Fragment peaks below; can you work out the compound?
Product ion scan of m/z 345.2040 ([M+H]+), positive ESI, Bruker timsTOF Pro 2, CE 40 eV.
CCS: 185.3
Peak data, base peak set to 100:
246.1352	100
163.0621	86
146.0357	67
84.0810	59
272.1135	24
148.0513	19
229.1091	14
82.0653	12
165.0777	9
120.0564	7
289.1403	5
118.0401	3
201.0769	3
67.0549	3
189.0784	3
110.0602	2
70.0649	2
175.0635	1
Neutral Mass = 344.1961
Formula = C17H24N6O2
Rdbe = 9
Smiles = CC(C)(C)NC(=O)N1CCC(NC(=O)c2ccc3nncn3c2)CC1
